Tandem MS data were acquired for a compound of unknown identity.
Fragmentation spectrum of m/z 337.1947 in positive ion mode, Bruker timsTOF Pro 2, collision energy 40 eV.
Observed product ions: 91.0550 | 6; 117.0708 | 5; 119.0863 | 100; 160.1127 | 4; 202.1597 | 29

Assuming [M+H]+, what neutral mass results? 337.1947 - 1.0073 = 336.1874 Da.
32 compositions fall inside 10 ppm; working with C18H28N2O2S (+0.8 ppm; RDBE 6).
The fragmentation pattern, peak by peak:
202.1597 C14H20N+, loss of C4H9NO2S
160.1127 C11H14N+, loss of C7H15NO2S
119.0863 C9H11+, loss of C9H18N2O2S
117.0708 C9H9+, loss of C9H20N2O2S
91.0550 C7H7+, loss of C11H22N2O2S; benzyl/tropylium
We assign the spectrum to 4-{1-[2-(4-methylphenyl)ethyl]piperidin-4-yl}-1lambda6-thiomorpholine-1,1-dione, formula C18H28N2O2S, SMILES Cc1ccc(CCN2CCC(N3CCS(=O)(=O)CC3)CC2)cc1.
